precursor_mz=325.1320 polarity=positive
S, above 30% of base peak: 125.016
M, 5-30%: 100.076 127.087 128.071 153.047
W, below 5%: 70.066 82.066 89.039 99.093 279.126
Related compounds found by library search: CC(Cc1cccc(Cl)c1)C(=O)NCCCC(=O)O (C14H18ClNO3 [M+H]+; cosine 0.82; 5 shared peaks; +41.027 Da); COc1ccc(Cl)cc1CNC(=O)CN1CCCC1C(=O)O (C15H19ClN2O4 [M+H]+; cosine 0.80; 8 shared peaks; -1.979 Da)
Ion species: [M+H]+
Identify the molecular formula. C16H21ClN2O3
Write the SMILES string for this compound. CCC(NC(=O)CN1CCCC1C(=O)O)c1ccc(Cl)cc1
Which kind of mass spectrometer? Bruker timsTOF Pro 2
Energy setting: 40 eV
CCS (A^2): 180.8
